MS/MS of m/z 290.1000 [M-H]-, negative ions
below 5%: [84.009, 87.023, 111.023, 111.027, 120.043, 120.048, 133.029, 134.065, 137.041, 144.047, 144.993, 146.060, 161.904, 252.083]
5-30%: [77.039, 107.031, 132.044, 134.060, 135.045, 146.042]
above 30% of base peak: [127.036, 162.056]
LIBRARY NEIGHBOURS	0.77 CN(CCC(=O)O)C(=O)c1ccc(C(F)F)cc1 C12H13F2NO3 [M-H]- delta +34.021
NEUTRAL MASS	291.1071
FORMULA	C16H15F2NO2
SMILES	c1c(F)ccc(CC(O)CNC(=O)c2ccccc2)c1F
INSTRUMENT	Bruker timsTOF Pro 2
COLLISION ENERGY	40 eV
CCS	178.3
